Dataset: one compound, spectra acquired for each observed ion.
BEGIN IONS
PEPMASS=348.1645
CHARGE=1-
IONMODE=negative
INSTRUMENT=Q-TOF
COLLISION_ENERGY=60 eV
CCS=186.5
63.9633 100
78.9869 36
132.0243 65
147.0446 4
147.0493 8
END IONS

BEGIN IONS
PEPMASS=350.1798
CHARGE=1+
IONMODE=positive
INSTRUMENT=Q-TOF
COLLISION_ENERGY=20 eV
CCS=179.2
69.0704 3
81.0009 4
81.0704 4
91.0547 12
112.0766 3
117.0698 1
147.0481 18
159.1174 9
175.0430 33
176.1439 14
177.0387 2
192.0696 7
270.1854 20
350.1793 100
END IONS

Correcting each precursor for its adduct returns 349.1718 from 348.1645 as [M-H]-; 349.1725 from 350.1798 as [M+H]+.
{"formula": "C19H27NO3S", "fragments": "from the [M-H]- precursor, 147.0493 C6H11O2S-, 132.0243 C5H8O2S-, 78.9869 CH3O2S-, 63.9633 O2S-", "smiles": "CS(=O)(=O)CC1(CC(=O)NCC2(Cc3ccccc3)CCC2)CC1"}
